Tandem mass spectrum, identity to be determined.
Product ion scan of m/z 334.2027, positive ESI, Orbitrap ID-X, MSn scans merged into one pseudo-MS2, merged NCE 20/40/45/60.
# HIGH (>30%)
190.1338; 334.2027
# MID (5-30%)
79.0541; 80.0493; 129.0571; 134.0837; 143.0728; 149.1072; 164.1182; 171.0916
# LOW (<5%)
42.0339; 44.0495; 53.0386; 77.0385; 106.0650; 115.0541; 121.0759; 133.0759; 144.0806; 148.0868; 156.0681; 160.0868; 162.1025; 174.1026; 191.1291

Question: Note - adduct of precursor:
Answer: [M+H]+
Question: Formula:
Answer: C20H23N5
Question: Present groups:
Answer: benzene ring; pyridine; piperazine; pyrimidine
Question: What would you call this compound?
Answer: 4-[4-(2,5,6-trimethylpyrimidin-4-yl)piperazin-1-yl]quinoline
Question: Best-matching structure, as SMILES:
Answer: Cc1nc(C)c(C)c(N2CCN(c3ccnc4ccccc34)CC2)n1
